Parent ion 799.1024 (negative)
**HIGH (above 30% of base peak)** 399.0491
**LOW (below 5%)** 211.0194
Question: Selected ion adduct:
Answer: [2M-H]-
Question: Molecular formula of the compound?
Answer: C19H16N2O4S2
Question: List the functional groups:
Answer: amide; sulfonamide; benzene ring; thiophene
Question: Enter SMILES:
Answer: NS(=O)(=O)c1ccc(CNC(=O)c2cc3c(s2)-c2ccccc2OC3)cc1
Question: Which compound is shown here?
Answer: N-[(4-sulfamoylphenyl)methyl]-4H-thieno[3,2-c]chromene-2-carboxamide
Question: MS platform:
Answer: Bruker timsTOF Pro 2
Question: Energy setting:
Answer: 20 eV
Question: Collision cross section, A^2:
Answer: 273.8
